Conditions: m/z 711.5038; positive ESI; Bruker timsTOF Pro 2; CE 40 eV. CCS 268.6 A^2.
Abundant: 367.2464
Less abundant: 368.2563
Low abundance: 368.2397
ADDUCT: [2M+Na]+
FORMULA: C20H32N4O
FRAGMENTS: 367.2464 C20H32N4NaO+
RDBE: 7
